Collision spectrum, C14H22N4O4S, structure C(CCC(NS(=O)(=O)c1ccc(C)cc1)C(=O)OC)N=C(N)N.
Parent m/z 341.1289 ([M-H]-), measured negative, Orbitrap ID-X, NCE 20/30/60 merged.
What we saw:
No., mass/charge, height, annotation
1, 63.9620, 24, O2S-
2, 91.0549, 8, C7H7-
3, 106.0657, 12, 
4, 107.0498, 2, 
5, 155.0167, 100, C7H7O2S-
6, 170.0276, 23, C7H8NO2S-
7, 239.0850, 13, 
8, 267.0798, 35, 
9, 299.1058, 10, 
10, 341.1274, 7, C14H21N4O4S-
